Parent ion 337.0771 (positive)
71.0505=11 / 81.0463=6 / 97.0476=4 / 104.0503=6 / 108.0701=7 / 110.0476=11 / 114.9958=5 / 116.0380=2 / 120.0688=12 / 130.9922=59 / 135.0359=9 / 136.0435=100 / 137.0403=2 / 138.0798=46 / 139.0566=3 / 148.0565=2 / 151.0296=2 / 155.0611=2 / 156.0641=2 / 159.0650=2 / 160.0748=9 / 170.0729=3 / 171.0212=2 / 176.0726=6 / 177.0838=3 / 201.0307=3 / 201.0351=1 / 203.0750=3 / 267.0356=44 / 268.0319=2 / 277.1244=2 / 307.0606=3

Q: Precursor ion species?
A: [M+H]+
Q: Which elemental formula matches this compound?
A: C14H13FN4O3S
Q: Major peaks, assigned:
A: 267.0356 C10H8FN4O2S+, 135.0359 C7H4FN2+, 114.9958 C3H3N2OS+, 110.0476 C5H6N2O+, 71.0505 C4H7O+
Q: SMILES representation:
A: N#Cc1ccc(F)c(NS(=O)(=O)c2cnn(C3CCOC3)c2)c1
Q: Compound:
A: N-(5-cyano-2-fluorophenyl)-1-(oxolan-3-yl)-1H-pyrazole-4-sulfonamide
Q: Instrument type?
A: Bruker timsTOF Pro 2
Q: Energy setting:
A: 40 eV
Q: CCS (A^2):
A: 178.5
